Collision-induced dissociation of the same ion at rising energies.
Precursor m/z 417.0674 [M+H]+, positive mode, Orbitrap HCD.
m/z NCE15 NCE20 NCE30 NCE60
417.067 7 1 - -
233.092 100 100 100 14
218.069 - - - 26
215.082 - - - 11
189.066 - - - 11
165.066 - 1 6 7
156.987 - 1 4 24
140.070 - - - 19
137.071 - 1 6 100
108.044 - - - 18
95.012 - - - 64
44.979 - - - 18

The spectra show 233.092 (C12H13N2O3+) as the strongest signal at low energy, with 137.071 (C7H9N2O+) taking its place at high energy.
Fragmentation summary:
233.092 C12H13N2O3+; 218.069 C11H10N2O3+; 215.082 C12H11N2O2+; 189.066 C10H9N2O2+; 156.987 C7H6ClS+; 137.071 C7H9N2O+; 95.012 C5H3O2+; 44.979 CHS+
What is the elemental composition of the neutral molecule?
C20H17ClN2O4S
Structure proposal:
COc1ccc(NC(=O)c2ccco2)cc1NC(=O)CSc1ccc(Cl)cc1
